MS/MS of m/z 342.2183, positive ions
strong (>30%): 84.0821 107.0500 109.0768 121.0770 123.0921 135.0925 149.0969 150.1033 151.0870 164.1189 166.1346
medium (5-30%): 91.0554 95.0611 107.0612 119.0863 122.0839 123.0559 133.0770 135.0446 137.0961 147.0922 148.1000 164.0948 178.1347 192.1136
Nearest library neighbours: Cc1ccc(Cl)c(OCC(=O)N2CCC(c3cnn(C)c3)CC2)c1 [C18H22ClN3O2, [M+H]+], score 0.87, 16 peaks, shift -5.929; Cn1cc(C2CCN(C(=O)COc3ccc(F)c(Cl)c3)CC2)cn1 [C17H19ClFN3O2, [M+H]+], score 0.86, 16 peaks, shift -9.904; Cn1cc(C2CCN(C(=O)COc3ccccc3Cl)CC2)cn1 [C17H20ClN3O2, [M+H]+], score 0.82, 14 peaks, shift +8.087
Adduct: [M+H]+
Mass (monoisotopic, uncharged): 341.2103
What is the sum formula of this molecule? C20H27N3O2
Precursor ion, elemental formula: C20H28N3O2+
Library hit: 1-[4-(1-methyl-1H-pyrazol-4-yl)piperidin-1-yl]-2-[4-(propan-2-yl)phenoxy]ethan-1-one
Structure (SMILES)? CC(C)c1ccc(OCC(=O)N2CCC(c3cnn(C)c3)CC2)cc1
MS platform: Bruker timsTOF Pro 2
Energy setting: 40 eV
Collision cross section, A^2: 176.0
